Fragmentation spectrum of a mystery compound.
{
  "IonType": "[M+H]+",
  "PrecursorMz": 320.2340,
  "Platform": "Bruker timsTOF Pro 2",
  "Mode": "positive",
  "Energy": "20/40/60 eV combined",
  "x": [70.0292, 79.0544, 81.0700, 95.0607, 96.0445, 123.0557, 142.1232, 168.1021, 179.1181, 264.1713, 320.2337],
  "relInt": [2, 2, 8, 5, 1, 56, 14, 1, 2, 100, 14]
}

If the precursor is [M+H]+, then M = 320.2340 - 1.0073 = 319.2267 Da.
My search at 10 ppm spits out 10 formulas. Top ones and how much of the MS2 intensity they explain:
C18H29N3O2 +2.3 ppm, 100%
C13H30ClN7 +5.0 ppm, 57%
C11H26FN9O +7.2 ppm, 17%
The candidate C18H29N3O2 wins on explained fragment intensity; error +2.3 ppm, RDBE 6.
Top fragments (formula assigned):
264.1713 C14H22N3O2+, loss of butene (C4H8)
142.1232 C8H16NO+, loss of C10H14N2O
123.0557 C6H7N2O+, loss of C12H23NO
95.0607 C5H7N2+, loss of C13H23NO2
81.0700 C6H9+, loss of C12H21N3O2
Fragment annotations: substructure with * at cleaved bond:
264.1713 *n1nc(C)c(C(=O)N2CCOC3CCCCC32)c1C
142.1232 *N1CCOC2CCCCC21
123.0557 *C(=O)c1c(C)nn(*)c1C
95.0607 *c1c(C)nn(*)c1C
Note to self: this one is Cc1nn(C(C)(C)C)c(C)c1C(=O)N1CCOC2CCCCC21, C18H29N3O2.
